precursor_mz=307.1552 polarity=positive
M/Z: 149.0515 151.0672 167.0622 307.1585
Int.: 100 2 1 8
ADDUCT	[M+H-2H2O]+
FORMULA	C18H22N4O3
INSTRUMENT	Orbitrap ID-X
COLLISION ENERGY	30% (normalized)
